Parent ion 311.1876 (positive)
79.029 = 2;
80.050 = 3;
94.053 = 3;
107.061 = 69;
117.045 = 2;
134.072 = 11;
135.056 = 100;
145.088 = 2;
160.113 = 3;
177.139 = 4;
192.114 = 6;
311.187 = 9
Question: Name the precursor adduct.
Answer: [M+H]+
Question: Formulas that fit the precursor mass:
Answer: C16H27N2O2P (-2.2 ppm), C18H22N4O (+3.1 ppm), C13H28FN2O3P (-5.9 ppm), C17H26O5 (+7.4 ppm); 22 CHNOPSFCl formulas within 10 ppm
Question: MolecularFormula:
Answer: C18H22N4O
Question: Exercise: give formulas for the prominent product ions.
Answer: 135.056 C7H7N2O+; 134.072 C7H8N3+; 107.061 C6H7N2+
Question: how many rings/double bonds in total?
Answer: 10
Question: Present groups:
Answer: amide; aniline nitrogen; benzene ring; pyrimidine
Question: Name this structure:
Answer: 1-(1,3-dimethyl-2,3,4,5-tetrahydro-1H-1,4-benzodiazepin-4-yl)-3-(pyrimidin-2-yl)propan-1-one
Question: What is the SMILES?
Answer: CC1CN(C)c2ccccc2CN1C(=O)CCc1ncccn1
Question: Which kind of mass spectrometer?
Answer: Bruker timsTOF Pro 2
Question: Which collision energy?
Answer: stepped 20/40/60 eV
Question: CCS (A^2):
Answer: 172.3
